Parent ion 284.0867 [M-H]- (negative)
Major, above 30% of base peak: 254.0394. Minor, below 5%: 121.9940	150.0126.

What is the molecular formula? C15H15N3OS. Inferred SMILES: COc1ccc(C(C)Nc2ncnc3sccc23)cc1. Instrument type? Orbitrap ID-X. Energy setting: NCE 45.
